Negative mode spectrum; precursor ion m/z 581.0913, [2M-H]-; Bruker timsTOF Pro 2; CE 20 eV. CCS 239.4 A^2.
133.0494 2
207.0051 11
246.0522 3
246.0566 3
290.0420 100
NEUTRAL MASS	291.0491
FORMULA	C12H9N3O6
FRAGMENTS	290.0420 C12H8N3O6-, 207.0051 C8H3N2O5-
SMILES	Cc1cc(C(=O)Nc2cc(C(=O)O)cc([N+](=O)[O-])c2)no1
NAME	3-(5-methyl-1,2-oxazole-3-amido)-5-nitrobenzoic acid
